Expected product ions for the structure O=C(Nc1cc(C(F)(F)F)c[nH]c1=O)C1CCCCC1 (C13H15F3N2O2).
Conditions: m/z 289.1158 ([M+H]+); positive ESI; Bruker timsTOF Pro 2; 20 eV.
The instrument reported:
{83.0854, 999} {111.0810, 179} {153.0328, 22} {179.0431, 186} {289.1147, 30}
